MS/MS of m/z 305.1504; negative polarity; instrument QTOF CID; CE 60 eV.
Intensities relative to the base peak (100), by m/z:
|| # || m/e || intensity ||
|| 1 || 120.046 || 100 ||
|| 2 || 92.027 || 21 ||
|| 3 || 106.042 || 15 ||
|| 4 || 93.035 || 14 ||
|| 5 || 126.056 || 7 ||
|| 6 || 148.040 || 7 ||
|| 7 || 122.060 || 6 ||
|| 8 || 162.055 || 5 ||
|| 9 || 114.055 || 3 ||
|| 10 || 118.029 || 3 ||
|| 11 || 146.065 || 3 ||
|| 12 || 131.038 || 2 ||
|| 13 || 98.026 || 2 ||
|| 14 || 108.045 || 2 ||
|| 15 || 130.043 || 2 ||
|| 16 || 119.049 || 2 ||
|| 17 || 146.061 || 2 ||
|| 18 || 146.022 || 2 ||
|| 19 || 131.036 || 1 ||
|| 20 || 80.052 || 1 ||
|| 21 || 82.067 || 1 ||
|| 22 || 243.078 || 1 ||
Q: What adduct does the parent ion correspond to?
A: [M-H]-
Q: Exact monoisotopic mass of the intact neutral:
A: 306.1580
Q: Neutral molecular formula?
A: C16H22N2O4
Q: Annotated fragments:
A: 162.055 C9H8NO2-; 148.040 C8H6NO2-; 126.056 C6H8NO2-; 122.060 C7H8NO-; 120.046 C7H6NO-; 106.042 C7H6O-; 93.035 C6H5O-; 92.027 C6H4O-
Q: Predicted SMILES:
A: CCOc1cccc(CNC(=O)CN2CCCC2C(=O)O)c1
